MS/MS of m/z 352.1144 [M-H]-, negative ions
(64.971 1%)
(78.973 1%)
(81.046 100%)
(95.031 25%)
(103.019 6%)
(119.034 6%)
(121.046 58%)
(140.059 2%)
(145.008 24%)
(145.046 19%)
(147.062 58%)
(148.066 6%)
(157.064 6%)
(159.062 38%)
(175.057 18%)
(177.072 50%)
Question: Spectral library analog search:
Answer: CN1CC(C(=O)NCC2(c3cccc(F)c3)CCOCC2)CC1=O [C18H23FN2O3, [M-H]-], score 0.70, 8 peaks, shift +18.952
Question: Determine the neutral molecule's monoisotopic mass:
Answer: 353.1209
Question: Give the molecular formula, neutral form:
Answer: C16H20FN3O3S
Question: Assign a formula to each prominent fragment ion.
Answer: 177.072 C11H10FO-, 159.062 C11H8F-, 147.062 C10H8F-, 121.046 C8H6F-, 81.046 C4H5N2-
Question: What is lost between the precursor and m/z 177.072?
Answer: C5H9N3O2S
Question: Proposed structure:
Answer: Fc1ccc(C2(CNS(=O)(=O)c3cnn(C)c3)CCOCC2)cc1
Question: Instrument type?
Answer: Bruker timsTOF Pro 2
Question: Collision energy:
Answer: 60 eV
Question: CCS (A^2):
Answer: 182.2
